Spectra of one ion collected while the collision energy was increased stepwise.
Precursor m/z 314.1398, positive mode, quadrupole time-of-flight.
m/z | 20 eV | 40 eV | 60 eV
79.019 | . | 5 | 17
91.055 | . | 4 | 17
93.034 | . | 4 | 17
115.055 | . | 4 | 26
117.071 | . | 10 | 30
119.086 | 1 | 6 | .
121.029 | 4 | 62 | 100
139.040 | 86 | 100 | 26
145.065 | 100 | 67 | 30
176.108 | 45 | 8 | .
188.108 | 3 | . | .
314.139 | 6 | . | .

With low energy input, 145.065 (C10H9O+) is the prominent product ion; with high energy input, 121.029 (C7H5O2+) is.
Q: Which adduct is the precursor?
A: [M+H]+
Q: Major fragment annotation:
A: 176.108 C11H14NO+; 145.065 C10H9O+; 139.040 C7H7O3+; 121.029 C7H5O2+; 117.071 C9H9+; 115.055 C9H7+; 93.034 C6H5O+; 91.055 C7H7+
Q: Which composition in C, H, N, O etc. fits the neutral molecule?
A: C18H19NO4
Q: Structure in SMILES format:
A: Cc1oc(CN(C)C(=O)c2ccc3c(c2)CCC3)cc1C(=O)O
